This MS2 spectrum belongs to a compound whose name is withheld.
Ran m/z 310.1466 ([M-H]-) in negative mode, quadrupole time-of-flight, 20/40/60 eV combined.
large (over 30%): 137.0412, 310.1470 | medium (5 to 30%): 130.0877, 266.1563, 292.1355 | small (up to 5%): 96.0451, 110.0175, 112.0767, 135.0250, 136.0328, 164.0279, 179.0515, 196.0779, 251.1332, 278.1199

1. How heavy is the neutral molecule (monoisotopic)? 311.1533
2. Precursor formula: C16H21FNO4-
3. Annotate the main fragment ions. 292.1355 C16H19FNO3-, 266.1563 C15H21FNO2-, 137.0412 C8H6FO-, 130.0877 C6H12NO2-, 112.0767 C6H10NO-
4. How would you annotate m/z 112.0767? C6H10NO-
5. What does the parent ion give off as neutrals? H2O (water) to 292.1355, CO2 (carbon dioxide) to 266.1563
6. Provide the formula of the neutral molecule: C16H22FNO4
7. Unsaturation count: 6
8. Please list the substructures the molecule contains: carboxylic acid, amide, methoxy, benzene ring, aryl fluoride
9. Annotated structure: C(C)(C)(CCC(=O)O)NC(=O)CCc1ccc(OC)c(F)c1
